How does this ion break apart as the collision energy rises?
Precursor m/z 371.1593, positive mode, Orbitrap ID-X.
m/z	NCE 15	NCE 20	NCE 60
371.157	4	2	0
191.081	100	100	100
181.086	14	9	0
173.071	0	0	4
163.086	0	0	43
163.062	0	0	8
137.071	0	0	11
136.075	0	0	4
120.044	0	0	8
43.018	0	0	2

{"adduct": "[M+H]+", "fragments": "191.081 C10H11N2O2+; 181.086 C10H13O3+; 163.086 C9H11N2O+; 137.071 C7H9N2O+", "formula": "C20H22N2O5", "smiles": "COc1ccc(C(=O)CCNc2ccc3c(c2)OC(C)C(=O)N3)cc1OC"}
